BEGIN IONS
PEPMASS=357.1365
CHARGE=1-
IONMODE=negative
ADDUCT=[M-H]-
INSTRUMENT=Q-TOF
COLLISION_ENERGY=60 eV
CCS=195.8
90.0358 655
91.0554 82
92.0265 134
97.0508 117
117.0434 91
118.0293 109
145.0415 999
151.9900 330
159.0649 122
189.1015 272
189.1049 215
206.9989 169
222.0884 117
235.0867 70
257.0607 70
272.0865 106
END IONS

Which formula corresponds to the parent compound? C20H23ClN2O2
Structure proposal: CCN(CC)C(=O)c1ccc(NC(=O)c2cccc(C)c2C)cc1Cl
